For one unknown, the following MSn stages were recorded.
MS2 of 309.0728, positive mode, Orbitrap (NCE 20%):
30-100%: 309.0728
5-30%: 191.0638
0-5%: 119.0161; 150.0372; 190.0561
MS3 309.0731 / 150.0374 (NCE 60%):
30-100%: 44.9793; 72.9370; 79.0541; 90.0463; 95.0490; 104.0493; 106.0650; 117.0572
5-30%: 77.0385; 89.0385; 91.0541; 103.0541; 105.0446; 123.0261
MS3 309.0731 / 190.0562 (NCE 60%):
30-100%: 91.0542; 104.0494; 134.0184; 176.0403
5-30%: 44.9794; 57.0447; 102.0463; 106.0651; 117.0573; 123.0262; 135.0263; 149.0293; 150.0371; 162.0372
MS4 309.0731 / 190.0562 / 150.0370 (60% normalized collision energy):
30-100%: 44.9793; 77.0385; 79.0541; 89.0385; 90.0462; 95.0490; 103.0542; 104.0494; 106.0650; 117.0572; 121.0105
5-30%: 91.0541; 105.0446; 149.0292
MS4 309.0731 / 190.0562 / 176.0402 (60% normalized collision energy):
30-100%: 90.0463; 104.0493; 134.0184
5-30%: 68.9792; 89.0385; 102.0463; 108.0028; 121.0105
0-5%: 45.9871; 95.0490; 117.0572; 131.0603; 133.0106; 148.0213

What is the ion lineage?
C14H17N2O2S2+, minus C6H9NO2S gives C8H8NS+
C14H17N2O2S2+, minus C4H7O2S gives C10H10N2S+, minus C2H2N gives C8H8NS+
C14H17N2O2S2+, minus C4H7O2S gives C10H10N2S+, minus CH2 gives C9H8N2S+
1. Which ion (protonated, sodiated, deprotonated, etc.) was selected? [M+H]+
2. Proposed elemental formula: C14H16N2O2S2
3. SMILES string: CN(c1nc(-c2ccccc2)cs1)C1CCS(=O)(=O)C1
